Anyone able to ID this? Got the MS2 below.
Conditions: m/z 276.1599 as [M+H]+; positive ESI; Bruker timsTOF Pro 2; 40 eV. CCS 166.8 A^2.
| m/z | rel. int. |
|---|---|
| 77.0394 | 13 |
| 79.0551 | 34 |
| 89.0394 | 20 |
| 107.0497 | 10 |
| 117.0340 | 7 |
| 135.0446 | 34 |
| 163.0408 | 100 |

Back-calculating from [M+H]+, 276.1599 - 1.0073 yields a neutral mass of 275.1526 Da.
9 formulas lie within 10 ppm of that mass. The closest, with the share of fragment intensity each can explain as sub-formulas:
C9H21N7OS -0.7 ppm, 88%
C16H21NO3 +1.7 ppm, 100%
C14H23F2NS +2.5 ppm, 67%
C11H22ClN5O +4.9 ppm, 77%
C14H18FN5 -7.3 ppm, 84%
Most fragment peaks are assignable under C16H21NO3, so it is kept (+1.7 ppm, RDBE 7).
Product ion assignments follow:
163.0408 C9H7O3+, loss of C7H15N
135.0446 C8H7O2+, loss of C8H15NO
117.0340 C8H5O+, loss of C8H17NO2
107.0497 C7H7O+, loss of C9H15NO2
89.0394 C7H5+, loss of C9H17NO3
79.0551 C6H7+, loss of C10H15NO3
77.0394 C6H5+, loss of C10H17NO3; phenyl
Identified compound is 2-(3-{[1-(2-methylpropyl)cyclopropyl]carbamoyl}phenyl)acetic acid; C16H21NO3; O=C(NC1(CC(C)C)CC1)c1cccc(CC(=O)O)c1
